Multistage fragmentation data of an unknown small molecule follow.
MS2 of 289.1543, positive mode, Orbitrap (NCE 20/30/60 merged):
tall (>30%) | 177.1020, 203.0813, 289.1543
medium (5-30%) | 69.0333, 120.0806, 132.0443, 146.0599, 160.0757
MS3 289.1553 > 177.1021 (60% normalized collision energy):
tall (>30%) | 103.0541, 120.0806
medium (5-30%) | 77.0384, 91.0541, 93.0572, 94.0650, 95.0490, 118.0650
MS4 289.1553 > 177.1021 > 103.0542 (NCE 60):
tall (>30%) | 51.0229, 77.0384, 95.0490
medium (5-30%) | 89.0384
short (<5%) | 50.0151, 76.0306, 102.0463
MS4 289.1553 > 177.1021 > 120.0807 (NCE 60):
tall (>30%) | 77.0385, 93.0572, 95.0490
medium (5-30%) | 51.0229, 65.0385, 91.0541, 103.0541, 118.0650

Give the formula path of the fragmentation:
C16H21N2O3+ -(C6H8O2)-> C10H13N2O+ -(C2H6N2O)-> C8H7+
C16H21N2O3+ -(C6H8O2)-> C10H13N2O+ -(C2H3NO)-> C8H10N+
1. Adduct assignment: [M+H]+
2. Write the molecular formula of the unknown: C16H20N2O3
3. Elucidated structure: CC1OCCC1C(=O)Nc1ccc2c(c1)C(=O)N(C)CC2
